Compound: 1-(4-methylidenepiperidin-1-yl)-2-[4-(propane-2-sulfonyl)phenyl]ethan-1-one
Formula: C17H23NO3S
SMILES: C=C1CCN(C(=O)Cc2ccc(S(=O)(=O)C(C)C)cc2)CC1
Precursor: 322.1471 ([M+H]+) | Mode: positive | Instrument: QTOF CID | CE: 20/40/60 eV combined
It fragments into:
90.0469: 5 "C7H6+", 91.0547: 6 "C7H7+", 95.0500: 10 "C6H7O+", 96.0814: 8 "C6H10N+", 98.0972: 10 "C6H12N+", 107.0497: 11 "C7H7O+", 124.0764: 26 "C7H10NO+", 165.0010: 4 "C8H5O2S+", 215.1311: 17 "C14H17NO+", 262.0906: 3 "C14H16NO2S+", 280.1008: 26 "C14H18NO3S+", 322.1479: 100 "C17H24NO3S+"
Collision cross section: 183.7
